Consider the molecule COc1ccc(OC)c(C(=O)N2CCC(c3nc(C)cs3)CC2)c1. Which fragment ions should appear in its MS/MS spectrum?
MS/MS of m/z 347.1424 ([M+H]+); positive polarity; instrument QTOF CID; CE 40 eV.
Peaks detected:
77.0393: 0.04, 107.0498: 0.07, 109.0656: 0.04,
122.0367: 0.07, 150.0319: 0.07, 165.0553: 1.00
